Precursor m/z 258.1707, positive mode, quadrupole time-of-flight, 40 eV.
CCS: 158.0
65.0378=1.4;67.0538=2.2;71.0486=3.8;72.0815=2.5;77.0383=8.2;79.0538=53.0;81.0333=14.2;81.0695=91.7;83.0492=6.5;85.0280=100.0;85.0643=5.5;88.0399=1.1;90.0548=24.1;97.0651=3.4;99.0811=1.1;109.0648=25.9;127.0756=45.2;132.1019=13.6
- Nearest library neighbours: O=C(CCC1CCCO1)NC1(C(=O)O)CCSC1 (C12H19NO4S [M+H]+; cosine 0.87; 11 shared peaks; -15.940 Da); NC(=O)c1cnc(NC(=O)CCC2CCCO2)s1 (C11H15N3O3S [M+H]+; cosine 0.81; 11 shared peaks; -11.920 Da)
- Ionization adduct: [M+H]+
- Formulas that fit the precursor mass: C13H23NO4 (+2.8 ppm), C14H24FNS (+8.1 ppm), C13H24ClN3 (-9.5 ppm); 5 CHNOPSFCl formulas within 10 ppm
- MolecularFormula: C13H23NO4
- how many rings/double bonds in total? 3
- Propose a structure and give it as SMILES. COC(=O)CN(C(=O)CCC1CCCO1)C(C)C
- Name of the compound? methyl 2-[3-(oxolan-2-yl)-N-(propan-2-yl)propanamido]acetate
